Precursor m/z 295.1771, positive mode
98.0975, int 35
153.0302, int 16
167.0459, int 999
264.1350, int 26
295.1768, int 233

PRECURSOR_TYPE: [M+H]+. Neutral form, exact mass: 294.1692. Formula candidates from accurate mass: C14H22N4O3 (+2.2 ppm), C12H24F2N4S (+2.9 ppm), C14H22F4N2 (-7.1 ppm); 13 CHNOPSFCl formulas within 10 ppm. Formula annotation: C14H22N4O3. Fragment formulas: 167.0459 C7H7N2O3+; 98.0975 C6H12N+. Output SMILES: C1(CNC)CCN(C(=O)c2c(OC)ncnc2OC)CC1. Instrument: Bruker timsTOF Pro 2. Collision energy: 20/40/60 eV combined. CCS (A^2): 165.1.
